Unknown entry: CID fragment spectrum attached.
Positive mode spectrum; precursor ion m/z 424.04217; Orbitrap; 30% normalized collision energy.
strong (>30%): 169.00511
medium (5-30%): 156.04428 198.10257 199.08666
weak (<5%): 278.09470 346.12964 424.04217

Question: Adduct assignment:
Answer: [M+H]+
Question: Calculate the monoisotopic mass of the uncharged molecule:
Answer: 423.0349
Question: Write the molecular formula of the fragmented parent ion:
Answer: C18H20BrClN3O2+
Question: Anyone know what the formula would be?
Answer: C18H19BrClN3O2
Question: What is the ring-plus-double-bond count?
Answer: 10
Question: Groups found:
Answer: amide; methoxy; benzene ring; piperidine; pyrrolidine; pyrazole; aryl chloride
Question: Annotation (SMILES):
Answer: COc1ccc(Cl)cc1C(=O)N1C2CCC1CC(n1cc(Br)cn1)C2
